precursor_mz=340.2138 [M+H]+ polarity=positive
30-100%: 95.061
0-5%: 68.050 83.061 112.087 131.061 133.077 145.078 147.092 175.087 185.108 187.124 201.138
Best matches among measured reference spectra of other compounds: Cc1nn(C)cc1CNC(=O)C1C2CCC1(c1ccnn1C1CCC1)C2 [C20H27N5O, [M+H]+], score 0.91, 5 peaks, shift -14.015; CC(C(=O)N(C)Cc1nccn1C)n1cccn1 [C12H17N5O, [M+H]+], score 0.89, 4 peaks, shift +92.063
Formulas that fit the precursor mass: C19H25N5O (+1.8 ppm), C15H30FNO6 (+2.4 ppm), C15H33NO5S (-4.2 ppm), C16H35ClNO2P (-8.5 ppm), C12H30N5O4P (+8.8 ppm); 22 CHNOPSFCl formulas within 10 ppm
Molecular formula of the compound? C19H25N5O
Write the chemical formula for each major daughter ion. 133.077 C8H9N2+; 95.061 C5H7N2+
Write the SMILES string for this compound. Cn1cnc(CNC(=O)C2C3CCC2(c2ccnn2C2CCC2)C3)c1
MS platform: Bruker timsTOF Pro 2
Energy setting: 40 eV
Collision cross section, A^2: 187.5
